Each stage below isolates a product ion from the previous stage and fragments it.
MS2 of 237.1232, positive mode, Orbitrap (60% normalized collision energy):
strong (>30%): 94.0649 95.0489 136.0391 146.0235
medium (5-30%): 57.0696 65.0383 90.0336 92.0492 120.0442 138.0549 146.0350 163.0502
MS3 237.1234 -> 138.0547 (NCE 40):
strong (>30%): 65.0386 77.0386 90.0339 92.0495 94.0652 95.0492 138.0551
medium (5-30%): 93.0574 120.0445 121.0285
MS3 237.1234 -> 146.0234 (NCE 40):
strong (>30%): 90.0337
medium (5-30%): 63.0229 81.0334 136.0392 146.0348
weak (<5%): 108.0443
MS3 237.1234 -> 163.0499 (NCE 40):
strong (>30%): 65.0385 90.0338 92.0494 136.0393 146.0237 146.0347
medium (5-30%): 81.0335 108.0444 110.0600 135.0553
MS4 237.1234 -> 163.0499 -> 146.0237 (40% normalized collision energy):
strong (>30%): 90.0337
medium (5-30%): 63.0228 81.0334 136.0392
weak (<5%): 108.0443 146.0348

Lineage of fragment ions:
C12H17N2O3+ -(C5H9NO)-> C7H8NO2+
C12H17N2O3+ -(C4H13NO)-> C8H4NO2+
C12H17N2O3+ -(C4H10O)-> C8H7N2O2+ -(H3N)-> C8H4NO2+
State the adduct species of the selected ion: [M+H]+
So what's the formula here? C12H16N2O3
Predicted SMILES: CC(C)(C)NC(=O)Nc1cccc(C(=O)O)c1
